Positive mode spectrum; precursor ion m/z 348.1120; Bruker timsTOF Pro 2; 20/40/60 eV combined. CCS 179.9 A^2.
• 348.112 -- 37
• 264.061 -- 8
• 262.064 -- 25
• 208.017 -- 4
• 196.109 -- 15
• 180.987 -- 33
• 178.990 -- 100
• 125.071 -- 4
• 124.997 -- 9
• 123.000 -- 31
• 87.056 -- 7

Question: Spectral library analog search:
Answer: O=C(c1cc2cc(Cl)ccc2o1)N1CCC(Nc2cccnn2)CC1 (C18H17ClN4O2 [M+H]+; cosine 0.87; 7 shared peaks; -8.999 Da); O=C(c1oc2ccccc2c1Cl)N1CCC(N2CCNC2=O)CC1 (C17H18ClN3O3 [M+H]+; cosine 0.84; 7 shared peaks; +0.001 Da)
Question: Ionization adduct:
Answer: [M+H]+
Question: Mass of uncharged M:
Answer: 347.1037
Question: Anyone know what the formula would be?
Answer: C17H18ClN3O3
Question: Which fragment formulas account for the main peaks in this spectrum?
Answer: 262.064 C14H13ClNO2+, 208.017 C10H7ClNO2+, 196.109 C9H14N3O2+, 178.990 C9H4ClO2+, 125.071 C6H9N2O+, 123.000 C7H4Cl+, 87.056 C3H7N2O+
Question: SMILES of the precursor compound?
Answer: O=C(c1cc2cc(Cl)ccc2o1)N1CCC(N2CCNC2=O)CC1
Question: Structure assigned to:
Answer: 1-[1-(5-chloro-1-benzofuran-2-carbonyl)piperidin-4-yl]imidazolidin-2-one
